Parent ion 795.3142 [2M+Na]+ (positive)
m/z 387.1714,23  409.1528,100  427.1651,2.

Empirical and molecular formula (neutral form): C24H22N2O3
Rings/DBs: 15
Which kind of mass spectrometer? Bruker timsTOF Pro 2
Which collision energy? 20/40/60 eV combined
Collision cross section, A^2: 263.2
